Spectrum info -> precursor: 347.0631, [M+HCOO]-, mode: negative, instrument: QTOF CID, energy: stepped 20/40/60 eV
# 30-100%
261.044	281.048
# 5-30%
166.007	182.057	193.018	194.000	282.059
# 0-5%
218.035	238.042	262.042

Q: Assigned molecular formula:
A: C13H13ClF2N2O2
Q: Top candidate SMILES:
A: Cc1ccc(C(=O)N2CC(F)CC2C(N)=O)c(F)c1Cl
